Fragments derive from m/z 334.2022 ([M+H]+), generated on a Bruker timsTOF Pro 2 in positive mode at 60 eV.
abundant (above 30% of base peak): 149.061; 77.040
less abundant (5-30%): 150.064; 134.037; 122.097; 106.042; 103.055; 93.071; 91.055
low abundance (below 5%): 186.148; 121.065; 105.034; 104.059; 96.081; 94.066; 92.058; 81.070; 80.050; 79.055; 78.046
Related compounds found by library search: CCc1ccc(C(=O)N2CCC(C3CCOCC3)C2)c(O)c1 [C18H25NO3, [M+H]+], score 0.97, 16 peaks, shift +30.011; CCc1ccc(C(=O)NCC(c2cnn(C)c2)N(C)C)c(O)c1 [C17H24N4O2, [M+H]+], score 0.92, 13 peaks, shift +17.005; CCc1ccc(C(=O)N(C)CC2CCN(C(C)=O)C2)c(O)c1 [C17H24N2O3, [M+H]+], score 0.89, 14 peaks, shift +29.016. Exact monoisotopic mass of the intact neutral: 333.1940. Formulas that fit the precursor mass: C19H27NO4 (+2.7 ppm), C9H25F2N7O4 (+3.9 ppm), C17H24FN5O (-4.7 ppm), C16H31NO4S (-7.4 ppm); 20 CHNOPSFCl formulas within 10 ppm. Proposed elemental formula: C19H27NO4. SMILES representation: CCOC1CC(O)C12CCN(C(=O)c1ccc(CC)cc1O)CC2.
